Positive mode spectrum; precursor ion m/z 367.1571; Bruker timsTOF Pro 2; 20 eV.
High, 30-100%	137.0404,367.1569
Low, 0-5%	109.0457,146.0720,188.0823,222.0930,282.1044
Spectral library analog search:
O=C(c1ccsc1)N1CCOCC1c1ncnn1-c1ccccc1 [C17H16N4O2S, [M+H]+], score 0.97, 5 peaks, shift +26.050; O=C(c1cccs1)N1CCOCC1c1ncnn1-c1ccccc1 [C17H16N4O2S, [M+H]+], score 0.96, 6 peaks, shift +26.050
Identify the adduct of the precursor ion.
[M+H]+
Which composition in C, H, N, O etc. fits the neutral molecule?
C20H19FN4O2
Name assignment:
4-(3-fluoro-2-methylbenzoyl)-3-(1-phenyl-1H-1,2,4-triazol-5-yl)morpholine
Structure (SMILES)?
Cc1c(F)cccc1C(=O)N1CCOCC1c1ncnn1-c1ccccc1
